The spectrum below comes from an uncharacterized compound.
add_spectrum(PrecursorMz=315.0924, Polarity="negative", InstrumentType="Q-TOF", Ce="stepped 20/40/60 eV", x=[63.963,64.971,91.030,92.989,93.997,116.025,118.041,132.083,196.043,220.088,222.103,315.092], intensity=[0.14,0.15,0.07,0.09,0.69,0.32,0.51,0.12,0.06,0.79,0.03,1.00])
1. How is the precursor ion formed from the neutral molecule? [M-H]-
2. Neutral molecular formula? C15H16N4O2S
3. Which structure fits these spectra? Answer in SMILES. CNS(=O)(=O)Cc1ccc(CNc2ccc(C#N)cn2)cc1
